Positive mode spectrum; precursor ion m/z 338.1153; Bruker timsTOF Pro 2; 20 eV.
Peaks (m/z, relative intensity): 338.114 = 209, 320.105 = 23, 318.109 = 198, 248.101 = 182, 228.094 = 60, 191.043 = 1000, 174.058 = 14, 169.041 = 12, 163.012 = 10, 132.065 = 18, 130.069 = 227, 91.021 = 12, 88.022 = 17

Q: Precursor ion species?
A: [M+H]+
Q: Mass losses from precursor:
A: FH (hydrogen fluoride) to 318.109
Q: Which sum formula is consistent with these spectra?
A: C13H18F3N3O2S
Q: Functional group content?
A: amide, pyrazole, trifluoromethyl
Q: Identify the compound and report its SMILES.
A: FC(F)(F)c1nn(CC)cc1C(=O)N1CC(C)S(=O)C(C)C1
Q: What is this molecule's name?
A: 4-[1-ethyl-3-(trifluoromethyl)-1H-pyrazole-4-carbonyl]-2,6-dimethyl-1lambda4-thiomorpholin-1-one
